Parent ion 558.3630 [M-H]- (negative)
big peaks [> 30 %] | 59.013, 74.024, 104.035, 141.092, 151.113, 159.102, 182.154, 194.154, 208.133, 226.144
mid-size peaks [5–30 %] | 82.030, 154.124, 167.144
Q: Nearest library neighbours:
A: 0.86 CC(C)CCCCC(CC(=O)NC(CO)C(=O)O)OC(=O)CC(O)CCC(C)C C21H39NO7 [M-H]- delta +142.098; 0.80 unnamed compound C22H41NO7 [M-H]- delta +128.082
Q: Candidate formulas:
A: C34H46FN5O (+2.9 ppm), C29H53NO9 (-3.1 ppm), C26H50FN7O3S (+4.1 ppm), C30H57NO4S2 (-4.7 ppm); 58 CHNOPSFCl formulas within 5 ppm
Q: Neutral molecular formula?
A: C29H53NO9
Q: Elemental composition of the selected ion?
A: C29H52NO9-
Q: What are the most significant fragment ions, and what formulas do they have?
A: 194.154 C12H20NO-, 74.024 C2H4NO2-, 59.013 C2H3O2-
Q: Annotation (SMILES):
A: CC(C)CCCCC(CC(=O)NC(CO)C(=O)O)OC(=O)CC(CCC(C)C)OC(=O)CC(O)CCC(C)C
Q: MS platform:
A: Orbitrap ID-X
Q: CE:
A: NCE 60%
